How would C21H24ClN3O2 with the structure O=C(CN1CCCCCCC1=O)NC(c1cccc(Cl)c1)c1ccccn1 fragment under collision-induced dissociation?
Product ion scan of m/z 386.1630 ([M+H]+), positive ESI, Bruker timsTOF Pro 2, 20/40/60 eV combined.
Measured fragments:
TALL (over 30%):
168.1033 [C9H14NO2+] / 140.1080 [C8H14NO+]
MEDIUM (5 to 30%):
112.1129 [C7H14N+] / 386.1644 [C21H25ClN3O2+] / 167.0740 [C12H9N+]
SHORT (up to 5%):
96.0814 [C6H10N+] / 202.0425 [C12H9ClN+]
